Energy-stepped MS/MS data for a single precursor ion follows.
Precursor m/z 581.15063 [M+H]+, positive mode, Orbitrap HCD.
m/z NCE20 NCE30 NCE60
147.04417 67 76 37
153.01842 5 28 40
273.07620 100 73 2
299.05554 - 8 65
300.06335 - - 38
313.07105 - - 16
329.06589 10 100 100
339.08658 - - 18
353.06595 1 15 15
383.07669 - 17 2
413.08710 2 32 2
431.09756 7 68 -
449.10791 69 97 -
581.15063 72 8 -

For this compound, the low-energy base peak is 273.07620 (C15H13O5+) and the high-energy base peak is 329.06589 (C17H13O7+).
Q: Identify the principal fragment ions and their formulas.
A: 449.10791 C21H21O11+; 431.09756 C21H19O10+; 413.08710 C21H17O9+; 383.07669 C20H15O8+; 353.06595 C19H13O7+; 329.06589 C17H13O7+; 313.07105 C17H13O6+; 300.06335 C16H12O6+
Q: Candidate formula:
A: C26H28O15
Q: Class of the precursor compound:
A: Flavonoids / Flavonoid glycosides
Q: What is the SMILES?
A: O=c1cc(-c2ccc(O)c(O)c2)oc2c(C3OC(CO)C(O)C(O)C3OC3OCC(O)C(O)C3O)c(O)cc(O)c12
Q: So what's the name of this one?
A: 2''-O-beta-D-Xylopyranosylorientin
Q: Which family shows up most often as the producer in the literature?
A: Ranunculaceae
